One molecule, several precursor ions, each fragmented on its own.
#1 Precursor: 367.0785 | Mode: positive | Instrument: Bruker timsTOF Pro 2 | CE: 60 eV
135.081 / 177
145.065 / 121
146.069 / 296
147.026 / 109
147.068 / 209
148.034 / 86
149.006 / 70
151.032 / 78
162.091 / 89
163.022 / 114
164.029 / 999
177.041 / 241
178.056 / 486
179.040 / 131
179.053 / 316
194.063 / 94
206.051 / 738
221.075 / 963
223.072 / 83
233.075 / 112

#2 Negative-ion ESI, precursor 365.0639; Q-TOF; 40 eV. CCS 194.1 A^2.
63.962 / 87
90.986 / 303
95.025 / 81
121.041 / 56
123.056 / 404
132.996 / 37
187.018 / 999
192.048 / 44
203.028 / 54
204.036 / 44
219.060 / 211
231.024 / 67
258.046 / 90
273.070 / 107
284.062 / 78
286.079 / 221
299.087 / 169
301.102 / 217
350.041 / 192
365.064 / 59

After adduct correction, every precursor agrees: 366.0712 from 367.0785 as [M+H]+; 366.0712 from 365.0639 as [M-H]-.
Formula: C16H18N2O4S2
Fragments: from the [M-H]- precursor, 350.041 C15H14N2O4S2-; 301.102 C16H17N2O2S-; 286.079 C15H14N2O2S-; 219.060 C11H11N2OS-; 90.986 C2H3O2S-
Smiles: COc1ccc(-c2nc(NC(=O)C3CCS(=O)(=O)C3)sc2C)cc1
